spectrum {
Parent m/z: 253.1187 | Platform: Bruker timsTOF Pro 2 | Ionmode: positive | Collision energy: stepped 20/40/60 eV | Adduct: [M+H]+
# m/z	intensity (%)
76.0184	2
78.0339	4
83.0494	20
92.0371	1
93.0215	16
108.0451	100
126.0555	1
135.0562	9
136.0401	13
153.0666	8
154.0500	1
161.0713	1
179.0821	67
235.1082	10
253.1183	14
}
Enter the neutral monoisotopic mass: 252.1110. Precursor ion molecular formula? C12H17N2O4+. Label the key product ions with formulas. 179.0821 C9H11N2O2+, 136.0401 C7H6NO2+, 108.0451 C6H6NO+, 93.0215 C5H3NO+, 83.0494 C5H7O+. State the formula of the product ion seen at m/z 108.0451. C6H6NO+. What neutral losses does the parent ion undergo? C3H6O2 (C3H6O2 (methyl acetate or propionic acid)) to 179.0821. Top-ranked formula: C12H16N2O4. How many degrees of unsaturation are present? 6. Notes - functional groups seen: carboxylic acid; amide; methoxy; pyridine. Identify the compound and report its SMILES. COc1ccnc(C(=O)NC(C)C(C)C(=O)O)c1.
